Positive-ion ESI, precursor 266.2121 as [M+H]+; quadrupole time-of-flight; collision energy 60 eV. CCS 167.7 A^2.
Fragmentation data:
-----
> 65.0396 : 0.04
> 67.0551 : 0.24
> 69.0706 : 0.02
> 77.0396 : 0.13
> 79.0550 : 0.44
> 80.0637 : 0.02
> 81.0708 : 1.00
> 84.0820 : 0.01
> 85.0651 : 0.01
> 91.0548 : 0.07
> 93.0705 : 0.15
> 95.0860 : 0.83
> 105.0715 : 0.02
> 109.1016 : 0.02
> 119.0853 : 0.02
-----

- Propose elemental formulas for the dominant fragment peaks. 95.0860 C7H11+, 93.0705 C7H9+, 81.0708 C6H9+, 79.0550 C6H7+, 67.0551 C5H7+
- Ion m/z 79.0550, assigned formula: C6H7+
- The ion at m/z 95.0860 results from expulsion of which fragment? C9H17NO2
- Elemental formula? C16H27NO2
- Double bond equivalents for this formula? 4
- Groups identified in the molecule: amide
- What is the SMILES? CC1COCC1NC(=O)C1CCC2CCCCC2C1
- Name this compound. N-(4-methyloxolan-3-yl)-decahydronaphthalene-2-carboxamide
